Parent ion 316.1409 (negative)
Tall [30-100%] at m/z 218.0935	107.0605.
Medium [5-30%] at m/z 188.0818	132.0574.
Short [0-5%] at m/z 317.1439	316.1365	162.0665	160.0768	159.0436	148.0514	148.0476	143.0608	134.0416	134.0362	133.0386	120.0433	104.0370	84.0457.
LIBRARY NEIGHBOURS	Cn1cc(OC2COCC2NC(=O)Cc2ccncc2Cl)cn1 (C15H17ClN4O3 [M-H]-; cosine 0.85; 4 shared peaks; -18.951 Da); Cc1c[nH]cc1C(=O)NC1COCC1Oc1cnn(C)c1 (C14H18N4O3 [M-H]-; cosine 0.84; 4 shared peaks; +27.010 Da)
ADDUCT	[M-H]-
CANDIDATE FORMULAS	C12H23ClF3N3O (0.0 ppm), C15H27NO2S2 (-0.5 ppm), C15H19N5O3 (-1.9 ppm), C14H23NO7 (+2.3 ppm), C8H24FN7OS2 (+4.4 ppm); 32 CHNOPSFCl formulas within 10 ppm
FORMULA	C15H19N5O3
FRAGMENTS	218.0935 C11H12N3O2-; 188.0818 C10H10N3O-; 107.0605 C6H7N2-
SMILES	C1CC1c1n[nH]cc1C(=O)NC1COCC1Oc1cnn(C)c1
INSTRUMENT	Bruker timsTOF Pro 2
COLLISION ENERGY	40 eV
CCS	185.9
